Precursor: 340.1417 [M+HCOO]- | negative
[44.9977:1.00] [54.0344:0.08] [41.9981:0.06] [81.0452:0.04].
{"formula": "C16H17N5O", "precursor_ion": "C17H18N5O3-", "fragments": "81.0452 C4H5N2-, 54.0344 C3H4N-, 41.9981 CNO-", "smiles": "Cn1nccc1C(=O)NCCc1cnn(-c2ccccc2)c1", "instrument": "Orbitrap ID-X", "collision_energy": "60% (normalized)"}
